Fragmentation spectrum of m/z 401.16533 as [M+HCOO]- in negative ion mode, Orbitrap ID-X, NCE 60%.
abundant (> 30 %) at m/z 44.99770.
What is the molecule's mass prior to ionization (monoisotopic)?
356.1671
Molecular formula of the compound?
C19H24N4OS
Structure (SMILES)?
N(Cc1ccncc1)C(=O)N1CCC(c2nc3c(s2)CCCC3)CC1
